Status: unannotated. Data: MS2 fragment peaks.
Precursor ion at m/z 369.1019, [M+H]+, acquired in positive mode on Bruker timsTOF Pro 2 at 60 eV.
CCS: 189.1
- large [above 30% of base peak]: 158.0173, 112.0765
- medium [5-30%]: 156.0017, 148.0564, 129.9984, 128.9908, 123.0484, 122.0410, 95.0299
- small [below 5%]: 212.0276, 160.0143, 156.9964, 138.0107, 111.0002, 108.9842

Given [M+H]+, one obtains M = 369.1019 - 1.0073 = 368.0946 Da.
Mass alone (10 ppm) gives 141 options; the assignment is C17H18ClFN2O4, error +1.9 ppm, RDBE 9.
Breaking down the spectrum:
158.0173 C7H6ClFN+, loss of C10H13NO4
156.0017 C7H4ClFN+, loss of C10H15NO4
148.0564 C9H7FN+, loss of C8H12ClNO4
129.9984 C6H4ClF+, loss of C11H15N2O4
128.9908 C6H3ClF+, loss of C11H16N2O4
123.0484 C7H6FN+, loss of C10H13ClNO4
122.0410 C7H5FN+, loss of C10H14ClNO4
112.0765 C6H10NO+, loss of C11H9ClFNO3
95.0299 C6H4F+, loss of C11H15ClN2O4
Annotation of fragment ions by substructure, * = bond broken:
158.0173 *CN(*)c1ccc(Cl)c(F)c1
156.0017 *CN(*)c1ccc(Cl)c(F)c1
129.9984 *c1ccc(Cl)c(F)c1
128.9908 *c1ccc(Cl)c(F)c1
Our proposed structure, O=C(O)CC1CC(NC(=O)C2CC(=O)N(c3ccc(Cl)c(F)c3)C2)C1, matches the formula C17H18ClFN2O4.
